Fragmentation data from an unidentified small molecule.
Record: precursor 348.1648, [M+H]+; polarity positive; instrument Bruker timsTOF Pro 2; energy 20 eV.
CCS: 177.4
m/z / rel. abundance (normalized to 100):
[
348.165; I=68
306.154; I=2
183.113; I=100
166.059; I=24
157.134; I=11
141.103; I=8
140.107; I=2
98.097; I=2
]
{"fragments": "183.113 C9H15N2O2+; 166.059 C5H7F3N3+; 157.134 C8H17N2O+; 141.103 C7H13N2O+", "formula": "C14H20F3N5O2", "groups": "amide, urea, piperidine, pyrazole, trifluoromethyl", "smiles": "C1CC(CNC(=O)Nc2cnn(CC(F)(F)F)c2)CCN1C(C)=O"}
